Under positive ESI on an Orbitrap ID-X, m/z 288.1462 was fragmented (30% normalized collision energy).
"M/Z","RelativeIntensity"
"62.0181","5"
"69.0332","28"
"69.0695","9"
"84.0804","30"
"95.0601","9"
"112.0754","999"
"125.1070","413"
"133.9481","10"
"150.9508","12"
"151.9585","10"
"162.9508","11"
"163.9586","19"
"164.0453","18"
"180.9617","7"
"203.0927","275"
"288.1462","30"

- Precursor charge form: [M+H]+
- Exact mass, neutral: 287.1382
- Elemental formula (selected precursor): C14H18N5O2+
- Assign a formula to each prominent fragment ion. 203.0927 C10H11N4O+, 125.1070 C7H13N2+, 112.0754 C6H10NO+
- Which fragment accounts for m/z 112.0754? C6H10NO+
- Precursor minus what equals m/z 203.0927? C4H7NO
- State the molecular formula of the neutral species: C14H17N5O2
- What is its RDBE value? 9
- Substructures: amide; lactam; pyridine
- 2D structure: c1(C(=O)N(C)CCN2CCCC2=O)cccc2ncnn12
